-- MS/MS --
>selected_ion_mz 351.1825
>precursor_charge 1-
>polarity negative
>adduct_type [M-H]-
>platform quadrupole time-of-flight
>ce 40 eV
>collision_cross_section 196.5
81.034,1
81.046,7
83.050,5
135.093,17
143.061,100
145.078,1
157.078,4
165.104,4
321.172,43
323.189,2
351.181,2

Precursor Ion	C20H23N4O2-
Formula	C20H24N4O2
Smiles	Cn1nccc1C1OCCCC1CNc1nc2ccccc2cc1CO
